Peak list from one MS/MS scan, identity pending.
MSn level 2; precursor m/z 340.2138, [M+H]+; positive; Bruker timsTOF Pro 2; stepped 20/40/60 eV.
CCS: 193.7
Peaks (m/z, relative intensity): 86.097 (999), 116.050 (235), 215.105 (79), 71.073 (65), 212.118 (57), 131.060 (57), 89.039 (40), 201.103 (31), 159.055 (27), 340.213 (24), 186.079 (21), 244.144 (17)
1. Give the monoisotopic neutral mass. 339.2059
2. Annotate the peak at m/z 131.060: C8H7N2+
3. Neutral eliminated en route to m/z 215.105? C7H13N2
4. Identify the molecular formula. C19H25N5O
5. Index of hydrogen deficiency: 10
6. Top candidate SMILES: CCC(c1nc(-c2cccc(Cn3nc(C)cc3C)c2)no1)N(C)C
